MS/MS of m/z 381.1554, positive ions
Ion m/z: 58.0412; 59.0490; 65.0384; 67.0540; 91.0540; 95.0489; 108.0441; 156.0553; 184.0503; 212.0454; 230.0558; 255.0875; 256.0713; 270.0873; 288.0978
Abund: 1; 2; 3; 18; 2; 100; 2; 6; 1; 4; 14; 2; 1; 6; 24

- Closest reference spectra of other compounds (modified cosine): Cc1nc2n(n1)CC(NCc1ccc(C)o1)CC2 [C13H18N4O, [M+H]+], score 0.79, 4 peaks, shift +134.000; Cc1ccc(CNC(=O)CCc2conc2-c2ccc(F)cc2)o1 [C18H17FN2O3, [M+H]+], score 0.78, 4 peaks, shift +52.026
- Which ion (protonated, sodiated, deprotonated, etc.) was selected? [M+H]+
- Neutral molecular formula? C20H20N4O4
- Annotated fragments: 270.0873 C14H12N3O3+, 212.0454 C11H6N3O2+, 156.0553 C9H6N3+, 95.0489 C6H7O+, 67.0540 C5H7+
- Any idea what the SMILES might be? COCCn1c(=O)c2cc(C(=O)NC(C)c3ccco3)nn2c2ccccc21
- What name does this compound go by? N-[1-(FURAN-2-YL)ETHYL]-5-(2-METHOXYETHYL)-4-OXO-4H,5H-PYRAZOLO[1,5-A]QUINOXALINE-2-CARBOXAMIDE
- Which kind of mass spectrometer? Orbitrap ID-X
- Collision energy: 60% (normalized)
